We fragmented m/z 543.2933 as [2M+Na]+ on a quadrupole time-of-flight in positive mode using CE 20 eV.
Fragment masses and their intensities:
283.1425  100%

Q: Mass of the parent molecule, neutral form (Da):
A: 260.1525
Q: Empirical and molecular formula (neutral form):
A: C15H20N2O2
Q: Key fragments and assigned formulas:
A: 283.1425 C15H20N2NaO2+
